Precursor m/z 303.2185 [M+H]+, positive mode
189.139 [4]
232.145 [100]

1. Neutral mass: 302.2107
2. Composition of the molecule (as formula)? C17H26N4O
3. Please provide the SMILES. C=CCN(C)C(=O)NCCC1CCN(c2ccncc2)CC1
4. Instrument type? Bruker timsTOF Pro 2
5. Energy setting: 40 eV
6. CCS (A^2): 177.1
